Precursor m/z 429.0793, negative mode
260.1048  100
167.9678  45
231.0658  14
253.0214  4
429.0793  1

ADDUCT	[M-H]-
CANDIDATE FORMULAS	C20H19ClN4O3S (-0.1 ppm), C19H11FN10S (-1.7 ppm), C13H19ClN10OS2 (-1.7 ppm), C15H25Cl2F4O3P (+2.6 ppm), C19H13F3N6OS (+9.8 ppm); 316 CHNOPSFCl formulas within 10 ppm
FORMULA	C20H19ClN4O3S
FRAGMENTS	260.1048 C13H14N3O3-; 253.0214 C11H10ClN2OS-; 167.9678 C7H3ClNS-
SMILES	CCN(CC(=O)Nc1ccc(NC(C)=O)cc1)C(=O)c1cc2c(Cl)cncc2s1
INSTRUMENT	Bruker timsTOF Pro 2
COLLISION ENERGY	20 eV
CCS	205.4
